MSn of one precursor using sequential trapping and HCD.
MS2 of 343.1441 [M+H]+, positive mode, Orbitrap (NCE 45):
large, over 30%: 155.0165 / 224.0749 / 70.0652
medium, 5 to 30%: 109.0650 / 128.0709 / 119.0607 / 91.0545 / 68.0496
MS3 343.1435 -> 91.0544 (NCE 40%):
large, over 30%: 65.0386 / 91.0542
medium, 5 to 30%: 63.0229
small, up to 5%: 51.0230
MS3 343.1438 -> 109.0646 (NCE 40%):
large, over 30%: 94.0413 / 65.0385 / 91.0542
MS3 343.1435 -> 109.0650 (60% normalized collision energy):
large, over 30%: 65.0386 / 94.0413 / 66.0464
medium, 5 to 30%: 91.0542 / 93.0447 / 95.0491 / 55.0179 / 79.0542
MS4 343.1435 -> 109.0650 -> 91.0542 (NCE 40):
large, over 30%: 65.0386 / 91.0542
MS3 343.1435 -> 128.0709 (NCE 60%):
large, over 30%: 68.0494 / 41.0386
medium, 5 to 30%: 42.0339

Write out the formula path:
C14H23N4O4S+ -(C7H16N4O4S)-> C7H7+
C14H23N4O4S+ -(C8H13N3O2S)-> C6H10NO2+
Q: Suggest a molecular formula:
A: C14H22N4O4S
Q: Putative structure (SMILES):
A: COC(=O)C(CCCN=C(N)N)NS(=O)(=O)c1ccc(C)cc1
Q: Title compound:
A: Tame
